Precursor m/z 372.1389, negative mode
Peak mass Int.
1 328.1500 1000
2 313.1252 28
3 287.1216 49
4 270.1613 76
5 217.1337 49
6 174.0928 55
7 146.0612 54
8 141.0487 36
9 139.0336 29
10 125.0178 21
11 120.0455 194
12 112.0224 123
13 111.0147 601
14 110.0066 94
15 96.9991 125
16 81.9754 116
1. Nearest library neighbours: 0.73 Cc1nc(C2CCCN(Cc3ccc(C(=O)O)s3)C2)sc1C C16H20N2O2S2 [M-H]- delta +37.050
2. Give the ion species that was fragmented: [M-H]-
3. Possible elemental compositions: C19H23N3O3S (+0.4 ppm), C16H30ClF2NS2 (-3.9 ppm), C11H19F4N7O3 (-6.4 ppm); 86 CHNOPSFCl formulas within 10 ppm
4. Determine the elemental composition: C19H23N3O3S
5. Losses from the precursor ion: CO2 (carbon dioxide) to 328.1500
6. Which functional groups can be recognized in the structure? carboxylic acid; amide; tertiary amine; benzene ring; pyrrolidine; thiazole
7. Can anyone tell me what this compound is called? 3-[3-({methyl[(4-methyl-1,3-thiazol-5-yl)methyl]amino}methyl)pyrrolidine-1-carbonyl]benzoic acid
8. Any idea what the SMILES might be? Cc1ncsc1CN(C)CC1CCN(C(=O)c2cccc(C(=O)O)c2)C1
9. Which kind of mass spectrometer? Bruker timsTOF Pro 2
10. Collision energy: 40 eV
11. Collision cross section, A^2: 191.2
